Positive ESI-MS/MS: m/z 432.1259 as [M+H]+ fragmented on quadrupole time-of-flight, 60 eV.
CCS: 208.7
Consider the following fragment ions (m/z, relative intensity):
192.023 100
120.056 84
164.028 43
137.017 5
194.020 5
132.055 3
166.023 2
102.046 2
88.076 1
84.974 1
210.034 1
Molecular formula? C20H22ClN5O2S. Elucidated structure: Cn1cc(-c2nc(C(=O)NCC(c3cccc(Cl)c3)N3CCOCC3)cs2)cn1.
